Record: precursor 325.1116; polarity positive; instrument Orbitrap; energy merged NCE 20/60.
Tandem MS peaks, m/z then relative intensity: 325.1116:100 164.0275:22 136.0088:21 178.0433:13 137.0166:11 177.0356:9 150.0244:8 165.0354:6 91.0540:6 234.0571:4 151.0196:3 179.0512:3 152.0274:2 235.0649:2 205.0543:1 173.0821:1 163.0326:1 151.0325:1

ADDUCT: [M+H]+
FORMULA: C17H16N4OS
SMILES: O=C1CN(c2nc3cnccc3s2)CCN1Cc1ccccc1
